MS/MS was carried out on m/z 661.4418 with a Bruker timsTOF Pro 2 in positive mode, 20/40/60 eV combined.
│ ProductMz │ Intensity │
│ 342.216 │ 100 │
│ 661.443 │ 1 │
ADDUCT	[2M+Na]+
FORMULA	C18H29N3O2
FRAGMENTS	342.216 C18H29N3NaO2+
